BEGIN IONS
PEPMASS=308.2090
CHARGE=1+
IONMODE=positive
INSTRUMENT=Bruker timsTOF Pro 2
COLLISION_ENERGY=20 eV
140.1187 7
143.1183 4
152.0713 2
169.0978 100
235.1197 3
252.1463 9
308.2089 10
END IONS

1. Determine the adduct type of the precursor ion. [M+H]+
2. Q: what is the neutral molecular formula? C15H25N5O2
3. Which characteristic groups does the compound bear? amide; urea; piperidine; pyrazole
4. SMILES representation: CC1CCC(C(N)=O)CN1C(=O)Nc1cnn(C(C)(C)C)c1
5. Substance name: N1-(1-tert-butyl-1H-pyrazol-4-yl)-6-methylpiperidine-1,3-dicarboxamide
